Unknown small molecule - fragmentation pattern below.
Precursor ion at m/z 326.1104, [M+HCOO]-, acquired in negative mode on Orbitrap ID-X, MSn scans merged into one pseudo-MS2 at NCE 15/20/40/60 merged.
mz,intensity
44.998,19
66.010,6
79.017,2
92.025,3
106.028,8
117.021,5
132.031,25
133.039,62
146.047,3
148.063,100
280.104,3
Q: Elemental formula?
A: C11H15N5O4
Q: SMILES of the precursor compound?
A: CNc1ncnc2c1ncn2C1OC(CO)C(O)C1O
Q: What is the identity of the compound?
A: N6-Methyladenosine
